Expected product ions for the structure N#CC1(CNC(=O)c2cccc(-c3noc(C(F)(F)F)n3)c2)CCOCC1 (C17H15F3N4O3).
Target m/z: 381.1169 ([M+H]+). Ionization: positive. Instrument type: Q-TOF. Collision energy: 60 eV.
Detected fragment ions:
mass = 90.0344,116.0374,135.0362,144.0325,163.0310,165.0265,193.0217,241.0239
intensity = 36,70,18,100,21,16,17,39
ion = C6H4N+,C7H4N2+,-,-,-,-,-,C10H4F3N2O2+
